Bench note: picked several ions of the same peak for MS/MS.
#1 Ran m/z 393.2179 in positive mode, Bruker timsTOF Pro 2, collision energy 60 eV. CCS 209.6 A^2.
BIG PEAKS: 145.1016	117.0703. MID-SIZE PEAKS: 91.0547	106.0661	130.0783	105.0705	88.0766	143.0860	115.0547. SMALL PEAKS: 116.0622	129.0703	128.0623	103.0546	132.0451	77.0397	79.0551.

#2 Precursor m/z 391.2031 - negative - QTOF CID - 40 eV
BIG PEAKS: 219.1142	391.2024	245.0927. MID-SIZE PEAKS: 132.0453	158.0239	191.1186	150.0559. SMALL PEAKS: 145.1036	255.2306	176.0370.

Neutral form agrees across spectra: 392.2106 from 393.2179 as [M+H]+, 392.2104 from 391.2031 as [M-H]-.
Formula	C24H28N2O3
Fragments	from the [M-H]- precursor, 245.0927 C13H13N2O3-; 219.1142 C12H15N2O2-; 191.1186 C11H15N2O-; 158.0239 C9H4NO2-; 132.0453 C8H6NO-
Smiles	CC1(C(=O)Nc2ccc(CC(=O)N3CCOCC3)cc2)CCCc2ccccc21
